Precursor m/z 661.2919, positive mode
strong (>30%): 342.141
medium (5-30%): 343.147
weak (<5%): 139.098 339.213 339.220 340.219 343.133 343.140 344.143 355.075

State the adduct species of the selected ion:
[2M+Na]+
Formula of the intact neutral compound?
C14H20F3N3O2
Instrument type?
Bruker timsTOF Pro 2
Collision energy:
stepped 20/40/60 eV
CCS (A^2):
242.6
